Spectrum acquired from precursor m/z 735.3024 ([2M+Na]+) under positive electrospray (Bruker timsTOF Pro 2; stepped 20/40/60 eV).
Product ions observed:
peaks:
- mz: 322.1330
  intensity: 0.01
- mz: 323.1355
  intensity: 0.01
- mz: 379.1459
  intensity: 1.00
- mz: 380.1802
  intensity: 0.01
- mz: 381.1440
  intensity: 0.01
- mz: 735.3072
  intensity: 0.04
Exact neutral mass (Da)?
356.1558
Which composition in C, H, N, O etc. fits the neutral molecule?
C20H24N2O2S
What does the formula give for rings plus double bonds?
10
